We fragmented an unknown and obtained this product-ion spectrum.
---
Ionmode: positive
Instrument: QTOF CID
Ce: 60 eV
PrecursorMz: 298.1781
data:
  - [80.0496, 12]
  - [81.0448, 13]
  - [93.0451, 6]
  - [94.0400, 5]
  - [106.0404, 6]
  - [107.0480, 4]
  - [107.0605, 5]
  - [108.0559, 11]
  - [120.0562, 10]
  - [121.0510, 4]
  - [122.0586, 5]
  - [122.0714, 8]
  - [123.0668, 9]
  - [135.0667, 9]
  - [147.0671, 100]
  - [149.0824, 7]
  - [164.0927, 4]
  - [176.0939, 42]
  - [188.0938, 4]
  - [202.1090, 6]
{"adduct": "[M+H]+", "formula": "C15H19N7", "rdbe": "10", "smiles": "Cc1nc(N2CCC(c3cn[nH]c3)CC2)c2cnn(C)c2n1"}
